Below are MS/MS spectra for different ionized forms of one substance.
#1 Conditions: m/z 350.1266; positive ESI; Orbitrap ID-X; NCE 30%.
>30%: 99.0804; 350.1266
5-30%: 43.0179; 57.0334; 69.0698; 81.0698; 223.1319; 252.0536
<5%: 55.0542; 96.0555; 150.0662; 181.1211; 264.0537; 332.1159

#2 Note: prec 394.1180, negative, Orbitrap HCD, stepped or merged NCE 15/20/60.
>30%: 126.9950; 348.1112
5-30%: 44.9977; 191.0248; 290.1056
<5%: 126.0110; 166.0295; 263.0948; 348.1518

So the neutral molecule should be 349.1193 from 350.1266 as [M+H]+, 349.1198 from 394.1180 as [M+HCOO]-.
- Anyone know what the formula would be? C17H20ClN3O3
- Fragmentation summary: from the [M+HCOO]- precursor, 348.1112 C17H19ClN3O3-; 290.1056 C15H17ClN3O-; 126.9950 C6H4ClO-
- Write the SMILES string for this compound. O=C(COc1ccc(Cl)cc1)Nc1cnn(CC2CCOCC2)c1
